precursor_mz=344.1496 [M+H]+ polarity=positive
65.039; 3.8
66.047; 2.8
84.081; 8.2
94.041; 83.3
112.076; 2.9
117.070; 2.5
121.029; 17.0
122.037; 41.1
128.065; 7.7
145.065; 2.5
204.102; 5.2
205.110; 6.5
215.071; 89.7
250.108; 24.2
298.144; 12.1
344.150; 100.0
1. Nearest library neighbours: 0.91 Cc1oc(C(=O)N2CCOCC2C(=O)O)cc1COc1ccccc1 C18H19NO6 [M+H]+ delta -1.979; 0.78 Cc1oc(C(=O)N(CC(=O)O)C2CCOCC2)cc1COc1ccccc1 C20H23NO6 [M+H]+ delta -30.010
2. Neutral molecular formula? C19H21NO5
3. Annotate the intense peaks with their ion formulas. 298.144 C18H20NO3+; 250.108 C13H16NO4+; 215.071 C13H11O3+; 205.110 C12H15NO2+; 122.037 C7H6O2+; 121.029 C7H5O2+; 94.041 C6H6O+; 84.081 C5H10N+
4. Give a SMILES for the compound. Cc1oc(C(=O)N2CCC(C)(C(=O)O)C2)cc1COc1ccccc1
5. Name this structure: 3-methyl-1-[5-methyl-4-(phenoxymethyl)furan-2-carbonyl]pyrrolidine-3-carboxylic acid
6. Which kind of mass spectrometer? Bruker timsTOF Pro 2
7. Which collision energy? stepped 20/40/60 eV
8. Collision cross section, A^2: 186.0
